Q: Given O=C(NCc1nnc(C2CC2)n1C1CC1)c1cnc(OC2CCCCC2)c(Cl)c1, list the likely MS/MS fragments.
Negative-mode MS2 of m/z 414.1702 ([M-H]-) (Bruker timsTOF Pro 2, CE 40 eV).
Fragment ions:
# High [over 30%]
127.991 [C5H3ClNO-],253.075 [C12H14ClN2O2-]
# Mid [5 to 30%]
81.046,97.066 [C6H9O-],154.978,163.062 [C7H7N4O-],203.094 [C10H11N4O-],210.069 [C11H13ClNO-],293.107,296.117,374.139 [C18H21ClN5O2-],414.171 [C21H25ClN5O2-]
# Low [up to 5%]
95.050,111.995 [C5H3ClN-],126.982,135.068 [C6H7N4-],138.066,332.092 [C15H15ClN5O2-]
